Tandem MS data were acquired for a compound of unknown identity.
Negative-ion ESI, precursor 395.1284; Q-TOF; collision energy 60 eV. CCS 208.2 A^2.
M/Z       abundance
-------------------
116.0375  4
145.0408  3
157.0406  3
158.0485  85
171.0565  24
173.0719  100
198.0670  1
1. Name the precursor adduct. [M-H]-
2. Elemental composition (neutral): C21H21ClN4O2
3. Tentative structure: c1(C(C)N2CCN(Cc3ccc(Cl)cc3)C(=O)C2)nc2ccccc2c(=O)[nH]1
